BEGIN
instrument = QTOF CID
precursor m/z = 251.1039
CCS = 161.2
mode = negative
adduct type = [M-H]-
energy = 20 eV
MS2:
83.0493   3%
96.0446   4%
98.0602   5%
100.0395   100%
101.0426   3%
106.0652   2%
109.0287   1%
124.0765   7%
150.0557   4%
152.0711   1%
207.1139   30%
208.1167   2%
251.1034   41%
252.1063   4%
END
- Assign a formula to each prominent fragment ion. 207.1139 C11H15N2O2-, 124.0765 C7H10NO-, 100.0395 C4H6NO2-, 98.0602 C5H8NO-, 96.0446 C5H6NO-
- what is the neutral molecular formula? C12H16N2O4
- Connectivity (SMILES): Cc1noc(C)c1CCC(=O)NC1(C(=O)O)CC1
- Assigned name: 1-[3-(3,5-dimethyl-1,2-oxazol-4-yl)propanamido]cyclopropane-1-carboxylic acid
